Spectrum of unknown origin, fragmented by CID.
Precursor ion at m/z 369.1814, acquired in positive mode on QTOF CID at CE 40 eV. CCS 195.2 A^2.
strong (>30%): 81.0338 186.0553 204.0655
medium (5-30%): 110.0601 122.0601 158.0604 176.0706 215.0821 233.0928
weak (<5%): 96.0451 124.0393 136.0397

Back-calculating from [M+H]+, 369.1814 - 1.0073 yields a neutral mass of 368.1741 Da.
Mass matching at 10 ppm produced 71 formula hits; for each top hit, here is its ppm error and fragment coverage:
C14H24N8O2S -0.5 ppm, 100%
C21H24N2O4 +1.4 ppm, 100%
C15H25N6O3P +4.2 ppm, 100%
C14H21FN8O3 +5.6 ppm, 100%
C11H26Cl2N10 +6.0 ppm, 96%
Fragment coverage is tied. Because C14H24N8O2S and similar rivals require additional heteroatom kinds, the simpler C21H24N2O4 is chosen (+1.4 ppm; RDBE 11).
What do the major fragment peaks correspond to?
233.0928 C12H13N2O3+, loss of C9H12O
204.0655 C11H10NO3+, loss of C10H15NO
186.0553 C11H8NO2+, loss of C10H17NO2
158.0604 C10H8NO+, loss of C11H17NO3
81.0338 C5H5O+, loss of C16H20N2O3
Bond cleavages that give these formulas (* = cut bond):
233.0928 *CN1CC(C(=O)Nc2ccccc2O*)CC1=O
81.0338 *Cc1ccco1
In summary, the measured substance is C(=O)(Nc1ccccc1OC1CCCC1)C1CC(=O)N(Cc2ccco2)C1, of composition C21H24N2O4.
Stereoisomers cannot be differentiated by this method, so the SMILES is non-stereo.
